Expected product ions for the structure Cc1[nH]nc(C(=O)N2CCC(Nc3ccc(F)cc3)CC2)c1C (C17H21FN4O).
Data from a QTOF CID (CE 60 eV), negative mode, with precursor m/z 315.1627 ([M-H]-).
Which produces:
79.0300 5 C4H3N2-
90.0347 12 C6H4N-
95.0299 7 C6H4F-
95.0619 6 C5H7N2-
110.0415 100 C6H5FN-
134.0406 25 C8H5FN-
136.0567 20 C8H7FN-
162.0721 2 C10H9FN-
CCS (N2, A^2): 179.7
